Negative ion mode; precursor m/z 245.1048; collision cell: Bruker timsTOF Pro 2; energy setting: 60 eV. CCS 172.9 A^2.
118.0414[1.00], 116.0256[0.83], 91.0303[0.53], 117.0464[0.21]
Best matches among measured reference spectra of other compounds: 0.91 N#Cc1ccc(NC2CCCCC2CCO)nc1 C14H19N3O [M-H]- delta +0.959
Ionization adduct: [M-H]-
What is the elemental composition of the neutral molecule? C12H14N4O2
Write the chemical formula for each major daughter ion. 118.0414 C6H4N3-, 117.0464 C7H5N2-, 116.0256 C6H2N3-, 91.0303 C5H3N2-
Which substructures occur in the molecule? methoxy, nitrile, carbamate, pyridine, pyrrolidine
Resolved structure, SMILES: COC(=O)N1CCC(Nc2ccc(C#N)cn2)C1
